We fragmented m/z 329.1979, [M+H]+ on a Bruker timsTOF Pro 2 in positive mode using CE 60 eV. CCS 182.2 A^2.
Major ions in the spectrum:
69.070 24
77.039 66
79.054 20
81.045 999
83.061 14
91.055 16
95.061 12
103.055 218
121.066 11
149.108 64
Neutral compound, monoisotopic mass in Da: 328.1899. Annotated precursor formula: C18H25N4O2+. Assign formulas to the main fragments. 103.055 C8H7+, 81.045 C4H5N2+, 77.039 C6H5+. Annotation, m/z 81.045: C4H5N2+. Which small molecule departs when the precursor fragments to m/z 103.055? C10H18N4O2. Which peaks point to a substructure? 77.039 = phenyl. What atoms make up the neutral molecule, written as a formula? C18H24N4O2. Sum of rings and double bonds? 9. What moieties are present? alcohol; urea; benzene ring; pyrazole. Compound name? 3-[(1-cyclopentyl-1H-pyrazol-3-yl)methyl]-1-[(1S)-2-hydroxy-1-phenylethyl]urea. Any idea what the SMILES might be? O=C(NCc1ccn(C2CCCC2)n1)NC(CO)c1ccccc1.
